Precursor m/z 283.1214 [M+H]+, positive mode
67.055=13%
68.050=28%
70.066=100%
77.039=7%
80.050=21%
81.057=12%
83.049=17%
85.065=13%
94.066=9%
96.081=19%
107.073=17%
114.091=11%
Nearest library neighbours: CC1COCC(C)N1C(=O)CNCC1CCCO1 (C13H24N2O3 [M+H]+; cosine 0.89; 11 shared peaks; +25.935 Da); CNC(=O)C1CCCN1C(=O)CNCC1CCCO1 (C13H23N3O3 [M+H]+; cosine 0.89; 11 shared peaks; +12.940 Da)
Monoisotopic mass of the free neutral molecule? 282.1135
Formula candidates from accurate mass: C14H19ClN2O2 (+2.2 ppm), C12H23FO2S2 (+6.3 ppm), C11H23ClN2O2S (-9.8 ppm); 28 CHNOPSFCl formulas within 10 ppm
Formula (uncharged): C14H19ClN2O2
Product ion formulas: 107.073 C7H9N+, 96.081 C6H10N+, 80.050 C5H6N+, 70.066 C4H8N+, 68.050 C4H6N+
What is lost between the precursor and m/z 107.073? C7H11ClNO2
Any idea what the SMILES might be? Cc1ccc(Cl)cc1NC(=O)CNCC1CCCO1
Instrument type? Bruker timsTOF Pro 2
Which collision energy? 60 eV
Collision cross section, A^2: 171.1
